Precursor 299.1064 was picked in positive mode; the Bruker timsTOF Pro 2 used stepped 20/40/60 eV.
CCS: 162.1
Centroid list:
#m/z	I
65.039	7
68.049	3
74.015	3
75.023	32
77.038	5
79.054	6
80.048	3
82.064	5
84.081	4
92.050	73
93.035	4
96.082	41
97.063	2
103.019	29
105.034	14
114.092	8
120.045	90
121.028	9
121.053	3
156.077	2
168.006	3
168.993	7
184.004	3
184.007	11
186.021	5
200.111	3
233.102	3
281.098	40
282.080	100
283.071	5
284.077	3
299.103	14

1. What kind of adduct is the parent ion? [M+H]+
2. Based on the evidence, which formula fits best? C13H18N2O4S
3. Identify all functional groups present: amide; alcohol; sulfonamide; benzene ring; pyrrolidine
4. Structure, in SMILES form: CC1CN(S(=O)(=O)c2cccc(C(N)=O)c2)CC1CO
